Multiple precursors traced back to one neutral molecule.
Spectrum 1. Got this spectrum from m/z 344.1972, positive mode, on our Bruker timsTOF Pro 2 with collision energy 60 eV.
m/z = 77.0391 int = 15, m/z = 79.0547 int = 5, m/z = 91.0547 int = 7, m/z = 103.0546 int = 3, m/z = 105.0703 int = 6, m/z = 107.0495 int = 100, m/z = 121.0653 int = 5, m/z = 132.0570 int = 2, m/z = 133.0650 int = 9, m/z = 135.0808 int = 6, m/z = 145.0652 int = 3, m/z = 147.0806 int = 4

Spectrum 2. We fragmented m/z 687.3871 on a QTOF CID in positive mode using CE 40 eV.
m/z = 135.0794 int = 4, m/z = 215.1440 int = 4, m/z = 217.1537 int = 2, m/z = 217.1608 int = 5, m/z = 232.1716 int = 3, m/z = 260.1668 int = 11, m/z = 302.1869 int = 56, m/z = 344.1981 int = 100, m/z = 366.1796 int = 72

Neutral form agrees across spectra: 343.1899 from 344.1972 as [M+H]+, 343.1899 from 687.3871 as [2M+H]+.
What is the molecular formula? C19H25N3O3. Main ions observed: from the [M+H]+ precursor, 135.0808 C9H11O+, 133.0650 C9H9O+, 107.0495 C7H7O+, 91.0547 C7H7+, 77.0391 C6H5+. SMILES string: CCOc1ccc(CCC2CCN(C(=O)c3noc(C)n3)CC2)cc1. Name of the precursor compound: 4-[2-(4-ethoxyphenyl)ethyl]-1-(5-methyl-1,2,4-oxadiazole-3-carbonyl)piperidine.
